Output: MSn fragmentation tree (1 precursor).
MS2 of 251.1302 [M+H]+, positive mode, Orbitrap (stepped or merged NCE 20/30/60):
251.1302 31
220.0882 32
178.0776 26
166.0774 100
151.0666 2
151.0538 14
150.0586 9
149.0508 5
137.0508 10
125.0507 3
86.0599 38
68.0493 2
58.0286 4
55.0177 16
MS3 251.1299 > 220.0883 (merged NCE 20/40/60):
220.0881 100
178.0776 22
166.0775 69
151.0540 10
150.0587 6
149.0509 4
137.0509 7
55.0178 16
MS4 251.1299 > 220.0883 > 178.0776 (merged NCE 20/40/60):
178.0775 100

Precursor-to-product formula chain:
C12H16FN4O+ -(CH5N)-> C11H11FN3O+ -(C2H2O)-> C9H9FN3+
Elemental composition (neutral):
C12H15FN4O
Structure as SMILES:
CNC(=O)CCNc1nc2ccc(F)cc2n1C
